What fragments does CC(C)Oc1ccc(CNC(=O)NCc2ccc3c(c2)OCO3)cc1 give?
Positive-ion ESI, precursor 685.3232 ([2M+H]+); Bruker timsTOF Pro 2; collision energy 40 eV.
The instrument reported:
strong (>30%): 149.0971 [C10H13O+] 107.0498 [C7H7O+] 207.0767 [C10H11N2O3+] 343.1656 [C19H23N2O4+]
medium (5-30%): 135.0450 [C8H7O2+]
weak (<5%): 283.1325
Collision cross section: 257.0
